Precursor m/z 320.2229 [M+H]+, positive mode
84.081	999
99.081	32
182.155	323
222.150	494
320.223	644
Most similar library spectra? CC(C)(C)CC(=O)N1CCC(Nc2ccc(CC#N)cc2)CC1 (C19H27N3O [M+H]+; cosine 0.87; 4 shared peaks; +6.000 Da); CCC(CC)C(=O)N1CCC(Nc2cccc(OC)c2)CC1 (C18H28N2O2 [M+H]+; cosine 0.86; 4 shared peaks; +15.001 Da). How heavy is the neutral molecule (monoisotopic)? 319.2147. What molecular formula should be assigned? C19H29NO3. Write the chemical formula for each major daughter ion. 222.150 C13H20NO2+; 182.155 C11H20NO+; 99.081 C6H11O+; 84.081 C5H10N+. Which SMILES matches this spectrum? CCOc1ccccc1OC1CCN(C(=O)CC(C)(C)C)CC1. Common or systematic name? 1-[4-(2-ethoxyphenoxy)piperidin-1-yl]-3,3-dimethylbutan-1-one. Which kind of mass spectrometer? Bruker timsTOF Pro 2. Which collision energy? 20 eV. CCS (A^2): 180.4.
